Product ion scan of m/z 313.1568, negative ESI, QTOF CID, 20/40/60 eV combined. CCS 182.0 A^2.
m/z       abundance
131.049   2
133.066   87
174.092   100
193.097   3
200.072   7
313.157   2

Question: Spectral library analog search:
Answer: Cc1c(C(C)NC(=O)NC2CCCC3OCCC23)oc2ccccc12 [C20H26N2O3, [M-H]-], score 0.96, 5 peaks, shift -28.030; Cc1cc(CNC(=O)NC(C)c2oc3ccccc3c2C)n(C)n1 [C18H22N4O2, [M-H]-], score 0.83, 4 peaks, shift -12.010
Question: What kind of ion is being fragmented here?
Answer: [M-H]-
Question: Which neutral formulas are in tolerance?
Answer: C13H25F3N2OS (+0.3 ppm), C18H22N2O3 (+3.3 ppm), C16H24F2N2S (+4.0 ppm); 36 CHNOPSFCl formulas within 10 ppm
Question: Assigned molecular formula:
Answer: C18H22N2O3
Question: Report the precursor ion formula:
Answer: C18H21N2O3-
Question: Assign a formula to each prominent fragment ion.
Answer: 200.072 C12H10NO2-; 174.092 C11H12NO-; 133.066 C9H9O-
Question: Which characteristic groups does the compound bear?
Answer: alcohol; urea; benzene ring; furan
Question: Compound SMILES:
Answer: Cc1c(C(C)NC(=O)NC2C=CC(CO)C2)oc2ccccc12
